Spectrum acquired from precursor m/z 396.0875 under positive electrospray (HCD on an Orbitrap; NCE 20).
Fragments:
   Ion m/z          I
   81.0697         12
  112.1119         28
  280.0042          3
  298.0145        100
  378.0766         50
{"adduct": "[M+H]+", "neutral_mass": "395.0803", "formula": "C18H19Cl2N3O3", "neutral_losses": "H2O (water) to 378.0766", "groups": "amide; alcohol; benzene ring; aryl chloride", "smiles": "CN(CC1(O)CCCC1)C(=O)c1ccc(Oc2cccc(Cl)c2Cl)nn1"}
